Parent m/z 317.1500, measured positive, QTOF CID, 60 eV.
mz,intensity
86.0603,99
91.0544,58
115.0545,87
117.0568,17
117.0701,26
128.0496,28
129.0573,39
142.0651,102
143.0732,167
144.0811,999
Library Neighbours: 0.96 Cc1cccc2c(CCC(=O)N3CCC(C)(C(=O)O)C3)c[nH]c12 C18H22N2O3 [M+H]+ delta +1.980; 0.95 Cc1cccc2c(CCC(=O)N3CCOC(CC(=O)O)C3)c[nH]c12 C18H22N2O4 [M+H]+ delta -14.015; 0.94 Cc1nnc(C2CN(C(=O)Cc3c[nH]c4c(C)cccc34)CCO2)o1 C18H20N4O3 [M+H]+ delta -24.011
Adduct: [M+H]+
Formula: C17H20N2O4
Precursor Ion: C17H21N2O4+
Fragments: 144.0811 C10H10N+; 143.0732 C10H9N+; 142.0651 C10H8N+
Smiles: Cc1cccc2c(CCC(=O)N3CCOCC3C(=O)O)c[nH]c12
